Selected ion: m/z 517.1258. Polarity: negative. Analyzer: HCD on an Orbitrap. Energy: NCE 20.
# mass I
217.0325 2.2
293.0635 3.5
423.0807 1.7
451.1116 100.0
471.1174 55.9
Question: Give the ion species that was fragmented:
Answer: [M+HCOO]-
Question: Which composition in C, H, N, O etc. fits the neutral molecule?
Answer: C22H16F4N6O2
Question: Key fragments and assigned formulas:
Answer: 451.1116 C22H14F3N6O2-
Question: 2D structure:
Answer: O=C(c1cc(Cc2n[nH]c(=O)c3ccccc23)ccc1F)N1CCn2nc(C(F)(F)F)nc2C1
Question: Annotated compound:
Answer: Fluzoparib
